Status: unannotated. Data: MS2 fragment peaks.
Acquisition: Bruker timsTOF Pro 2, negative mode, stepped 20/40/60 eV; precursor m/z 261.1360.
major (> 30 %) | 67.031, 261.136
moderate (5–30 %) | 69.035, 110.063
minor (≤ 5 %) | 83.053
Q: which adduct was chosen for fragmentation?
[M-H]-
Composition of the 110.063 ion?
C6H8NO-
Precursor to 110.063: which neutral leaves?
C7H9N3O
Give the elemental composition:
C13H18N4O2
How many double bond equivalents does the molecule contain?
7
2D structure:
Cc1noc(C)c1CC(=O)NC(C)Cn1cccn1
